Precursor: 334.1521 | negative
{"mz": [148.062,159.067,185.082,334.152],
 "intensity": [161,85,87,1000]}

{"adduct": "[M-H]-", "candidate_formulas": "C15H21N5O4 (+0.1 ppm), C16H17N9 (-3.9 ppm), C18H20F3N3 (-4.6 ppm); 17 CHNOPSFCl formulas within 5 ppm", "formula": "C16H17N9", "precursor_ion": "C16H16N9-", "fragments": "185.082 C10H9N4-, 159.067 C8H7N4-, 148.062 C6H6N5-", "smiles": "Cn1cnc2c(N3CCN(c4ncnc5cc[nH]c45)CC3)ncnc21", "instrument": "Orbitrap ID-X", "collision_energy": "NCE 20%"}
